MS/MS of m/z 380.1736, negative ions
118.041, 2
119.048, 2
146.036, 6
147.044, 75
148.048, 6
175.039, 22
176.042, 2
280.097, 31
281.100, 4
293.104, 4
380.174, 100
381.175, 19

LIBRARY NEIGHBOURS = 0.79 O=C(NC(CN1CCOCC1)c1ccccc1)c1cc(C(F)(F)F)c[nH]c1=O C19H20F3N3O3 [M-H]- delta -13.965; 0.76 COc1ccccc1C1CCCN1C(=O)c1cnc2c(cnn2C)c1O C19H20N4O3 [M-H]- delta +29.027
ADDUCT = [M-H]-
FORMULA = C20H23N5O3
NEUTRAL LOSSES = C4H9NO (morpholine) to 293.104
SMILES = c1(O)c(C(=O)NC(CN2CCOCC2)c2ccccc2)cnc2c1cnn2C
INSTRUMENT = Bruker timsTOF Pro 2
COLLISION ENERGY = stepped 20/40/60 eV
CCS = 196.9
